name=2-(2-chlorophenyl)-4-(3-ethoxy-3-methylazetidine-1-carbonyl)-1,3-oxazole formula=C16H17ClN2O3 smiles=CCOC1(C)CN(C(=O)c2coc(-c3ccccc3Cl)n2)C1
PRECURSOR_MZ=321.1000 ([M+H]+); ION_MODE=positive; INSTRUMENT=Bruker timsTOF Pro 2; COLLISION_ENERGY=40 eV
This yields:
m/z	rel_int
123.0004	63
150.0111	999
178.0062	348
206.0011	465
224.0116	42
Collision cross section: 175.7
